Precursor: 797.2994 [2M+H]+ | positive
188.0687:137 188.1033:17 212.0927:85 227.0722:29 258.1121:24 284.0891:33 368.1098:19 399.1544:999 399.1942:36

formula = C19H21F3N2O4
smiles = CN1C(=O)CCC(C(=O)N2CCC(C(=O)O)C2)C1c1ccc(C(F)(F)F)cc1
instrument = Bruker timsTOF Pro 2
collision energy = 40 eV
ccs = 281.8
